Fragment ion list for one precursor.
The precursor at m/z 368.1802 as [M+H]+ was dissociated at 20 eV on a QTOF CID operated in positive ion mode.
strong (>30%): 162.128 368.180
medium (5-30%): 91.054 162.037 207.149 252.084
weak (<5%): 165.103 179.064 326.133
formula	C21H25N3OS
smiles	CC(C)N(CC(=O)NCCc1nc2ccccc2s1)Cc1ccccc1
